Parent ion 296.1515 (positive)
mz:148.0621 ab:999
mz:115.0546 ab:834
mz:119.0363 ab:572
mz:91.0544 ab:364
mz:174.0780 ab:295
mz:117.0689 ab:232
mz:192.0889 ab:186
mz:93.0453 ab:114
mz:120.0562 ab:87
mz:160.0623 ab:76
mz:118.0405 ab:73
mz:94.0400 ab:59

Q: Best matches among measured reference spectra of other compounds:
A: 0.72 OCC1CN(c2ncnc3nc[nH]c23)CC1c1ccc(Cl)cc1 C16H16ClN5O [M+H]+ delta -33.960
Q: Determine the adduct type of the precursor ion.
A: [M+H]+
Q: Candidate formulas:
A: C16H17N5O (+3.1 ppm), C12H22FNO6 (+3.8 ppm), C11H17F4N5 (+7.5 ppm); 20 CHNOPSFCl formulas within 10 ppm
Q: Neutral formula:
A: C16H17N5O
Q: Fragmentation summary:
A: 148.0621 C6H6N5+, 119.0363 C5H3N4+, 115.0546 C9H7+
Q: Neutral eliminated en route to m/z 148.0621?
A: C10H12O
Q: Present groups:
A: alcohol, benzene ring, pyrazole, pyrimidine
Q: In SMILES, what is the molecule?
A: OCCn1ncc2c(N3CCc4ccccc4C3)ncnc21
Q: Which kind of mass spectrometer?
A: Bruker timsTOF Pro 2
Q: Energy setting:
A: 60 eV
Q: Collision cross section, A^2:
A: 170.0
